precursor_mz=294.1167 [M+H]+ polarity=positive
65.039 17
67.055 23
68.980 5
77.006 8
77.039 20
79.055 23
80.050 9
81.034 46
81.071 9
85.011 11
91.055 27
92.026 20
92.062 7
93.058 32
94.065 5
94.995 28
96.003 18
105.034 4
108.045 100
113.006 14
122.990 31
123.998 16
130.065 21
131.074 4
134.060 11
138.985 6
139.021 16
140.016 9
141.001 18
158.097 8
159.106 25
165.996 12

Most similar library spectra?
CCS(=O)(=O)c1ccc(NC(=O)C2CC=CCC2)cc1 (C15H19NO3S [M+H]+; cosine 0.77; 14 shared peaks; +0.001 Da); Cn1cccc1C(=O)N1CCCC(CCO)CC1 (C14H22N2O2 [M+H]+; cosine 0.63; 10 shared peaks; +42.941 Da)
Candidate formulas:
C15H17ClFN3 (-0.3 ppm), C15H19NO3S (+2.9 ppm), C11H18F2N3O2P (-3.6 ppm), C7H15F4N5O3 (-5.7 ppm), C9H19ClF3N3O2 (-8.1 ppm); 25 CHNOPSFCl formulas within 10 ppm
Which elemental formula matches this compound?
C15H19NO3S
Structural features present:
amide, sulfone, benzene ring
Top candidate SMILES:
CCS(=O)(=O)c1ccc(NC(=O)CC2C=CCC2)cc1
Which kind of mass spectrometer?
Bruker timsTOF Pro 2
Energy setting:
60 eV
CCS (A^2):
175.2
